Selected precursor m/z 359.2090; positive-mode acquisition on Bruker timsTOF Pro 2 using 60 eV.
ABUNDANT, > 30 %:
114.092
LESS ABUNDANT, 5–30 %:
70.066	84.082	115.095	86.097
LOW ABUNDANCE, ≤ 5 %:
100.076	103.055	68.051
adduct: [M+H]+
neutral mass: 358.2005
precursor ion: C19H27N4O3+
fragments: 114.092 C6H12NO+; 100.076 C5H10NO+; 86.097 C5H12N+; 84.082 C5H10N+; 70.066 C4H8N+
diagnostic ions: 100.076 = methylene-morpholinium
formula: C19H26N4O3
rdbe: 9
groups: amide; methoxy; tertiary amine; benzene ring; morpholine; pyrazole
smiles: COC(C)(C(=O)Nc1cnn(CCN2CCOCC2)c1)c1ccccc1
